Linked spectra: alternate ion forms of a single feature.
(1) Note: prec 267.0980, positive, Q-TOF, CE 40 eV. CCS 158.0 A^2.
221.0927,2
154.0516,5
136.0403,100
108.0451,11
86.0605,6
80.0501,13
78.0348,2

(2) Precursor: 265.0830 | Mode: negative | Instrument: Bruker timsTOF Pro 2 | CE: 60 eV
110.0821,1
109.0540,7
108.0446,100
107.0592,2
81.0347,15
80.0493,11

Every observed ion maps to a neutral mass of 266.0907 from 267.0980 as [M+H]+; 266.0903 from 265.0830 as [M-H]-.
formula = C12H14N2O5
fragments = from the [M+H]+ precursor, 136.0403 C7H6NO2+; 108.0451 C6H6NO+; 86.0605 C4H8NO+; 80.0501 C5H6N+
name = 4-(2-cyclopropyl-1,3-oxazole-4-carbonyl)morpholine-3-carboxylic acid
smiles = O=C(O)C1COCCN1C(=O)c1coc(C2CC2)n1
